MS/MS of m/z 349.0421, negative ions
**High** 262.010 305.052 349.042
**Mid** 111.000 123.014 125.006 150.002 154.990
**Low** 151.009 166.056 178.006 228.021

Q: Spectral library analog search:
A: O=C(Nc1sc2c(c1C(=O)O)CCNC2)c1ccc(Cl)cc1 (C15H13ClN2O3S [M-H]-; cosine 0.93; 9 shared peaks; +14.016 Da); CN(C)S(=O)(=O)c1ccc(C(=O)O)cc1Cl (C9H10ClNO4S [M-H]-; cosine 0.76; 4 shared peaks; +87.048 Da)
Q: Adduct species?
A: [M-H]-
Q: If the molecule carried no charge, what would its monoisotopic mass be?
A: 350.0492
Q: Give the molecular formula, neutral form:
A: C16H15ClN2O3S
Q: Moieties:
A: carboxylic acid; amide; tertiary amine; benzene ring; thiophene; aryl chloride
Q: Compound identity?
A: 2-(4-chlorobenzamido)-6-methyl-4H,5H,6H,7H-thieno[2,3-c]pyridine-3-carboxylic acid
Q: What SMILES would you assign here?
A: CN1CCc2c(sc(NC(=O)c3ccc(Cl)cc3)c2C(=O)O)C1
Q: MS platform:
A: Bruker timsTOF Pro 2
Q: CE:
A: stepped 20/40/60 eV
Q: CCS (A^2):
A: 189.8
